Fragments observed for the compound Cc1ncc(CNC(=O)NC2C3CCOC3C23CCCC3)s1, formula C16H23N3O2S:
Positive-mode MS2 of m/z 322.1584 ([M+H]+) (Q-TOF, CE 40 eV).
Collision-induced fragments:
#mz	int	label
79.055	0.06	C6H7+
81.070	0.06	C6H9+
83.049	0.08	C5H7O+
88.022	0.11
91.054	0.06	C7H7+
100.022	0.16	C4H6NS+
105.070	0.07	C8H9+
112.022	0.34	C5H6NS+
151.113	0.09	C10H15O+
155.028	1.00	C6H7N2OS+
